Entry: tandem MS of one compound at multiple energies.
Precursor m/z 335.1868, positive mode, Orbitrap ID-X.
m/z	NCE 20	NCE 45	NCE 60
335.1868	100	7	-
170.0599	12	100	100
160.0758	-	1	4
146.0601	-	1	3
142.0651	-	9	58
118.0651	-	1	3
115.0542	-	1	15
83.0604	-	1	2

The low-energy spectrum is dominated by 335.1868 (C20H23N4O+), the high-energy spectrum by 170.0599 (C11H8NO+).
adduct: [M+H]+
fragments: 170.0599 C11H8NO+; 142.0651 C10H8N+
formula: C20H22N4O
smiles: Cn1cncc1C1CCN(C(=O)c2ccc(-n3cccc3)cc2)CC1
